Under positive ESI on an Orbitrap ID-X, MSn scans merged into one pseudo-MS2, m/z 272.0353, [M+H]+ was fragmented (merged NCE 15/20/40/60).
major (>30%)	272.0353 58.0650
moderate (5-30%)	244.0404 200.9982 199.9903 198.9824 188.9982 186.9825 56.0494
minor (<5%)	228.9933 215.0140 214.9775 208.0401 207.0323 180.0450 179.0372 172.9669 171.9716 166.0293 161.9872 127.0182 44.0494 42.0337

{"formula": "C11H11Cl2N3O", "class": "Amino acids, peptides, and analogues", "name": "(Rac)-WAY-161503", "smiles": "O=C1Nc2cc(Cl)c(Cl)cc2N2CCNCC12"}
